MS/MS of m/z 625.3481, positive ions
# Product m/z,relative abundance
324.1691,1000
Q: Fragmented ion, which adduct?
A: [2M+Na]+
Q: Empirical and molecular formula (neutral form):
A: C17H23N3O2
Q: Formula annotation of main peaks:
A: 324.1691 C17H23N3NaO2+
Q: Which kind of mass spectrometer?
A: Bruker timsTOF Pro 2
Q: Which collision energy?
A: 20 eV
Q: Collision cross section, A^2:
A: 241.3
